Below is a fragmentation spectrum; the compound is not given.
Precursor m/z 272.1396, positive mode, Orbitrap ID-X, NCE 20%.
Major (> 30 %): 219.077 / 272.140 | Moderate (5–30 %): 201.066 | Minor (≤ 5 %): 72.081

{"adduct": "[M+H]+", "precursor_ion": "C15H18N3O2+", "formula": "C15H17N3O2", "rdbe": "9", "smiles": "COc1ccccc1-c1cc(C(=O)N2CC(C)C2)[nH]n1"}
